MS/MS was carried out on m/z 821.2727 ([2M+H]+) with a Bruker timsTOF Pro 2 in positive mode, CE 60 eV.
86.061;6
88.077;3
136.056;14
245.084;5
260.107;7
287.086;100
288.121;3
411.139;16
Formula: C19H23FN2O5S
Fragments: 136.056 C8H7FN+; 86.061 C4H8NO+
Smiles: COc1ccc(OCCNc2ccc(F)c(S(=O)(=O)N3CCOCC3)c2)cc1
